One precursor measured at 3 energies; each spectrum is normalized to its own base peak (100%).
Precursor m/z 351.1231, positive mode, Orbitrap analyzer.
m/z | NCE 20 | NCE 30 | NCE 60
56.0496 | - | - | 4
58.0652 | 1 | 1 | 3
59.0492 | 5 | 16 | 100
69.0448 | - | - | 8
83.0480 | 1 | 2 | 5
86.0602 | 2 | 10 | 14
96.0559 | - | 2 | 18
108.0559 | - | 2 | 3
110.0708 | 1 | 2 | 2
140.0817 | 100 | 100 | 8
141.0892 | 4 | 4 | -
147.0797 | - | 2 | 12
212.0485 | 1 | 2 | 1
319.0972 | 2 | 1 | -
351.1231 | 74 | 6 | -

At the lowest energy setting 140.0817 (C6H10N3O+) is the base peak; at the highest, 59.0492 (C3H7O+) is.
What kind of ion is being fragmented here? [M+H]+. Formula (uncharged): C14H18N6O3S. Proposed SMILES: COCCn1cc(NS(=O)(=O)c2cnc3c(c2)c(C)nn3C)cn1.
